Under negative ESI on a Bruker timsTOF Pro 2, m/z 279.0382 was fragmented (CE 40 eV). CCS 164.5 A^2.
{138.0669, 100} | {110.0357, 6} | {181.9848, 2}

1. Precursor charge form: [M-H]-
2. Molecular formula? C11H12N4OS2
3. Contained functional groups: amide, secondary amine, pyrrolidine, thiophene
4. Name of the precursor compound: N-[3-(thiophen-3-yl)-1,2,4-thiadiazol-5-yl]pyrrolidine-2-carboxamide
5. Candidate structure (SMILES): O=C(Nc1nc(-c2ccsc2)ns1)C1CCCN1
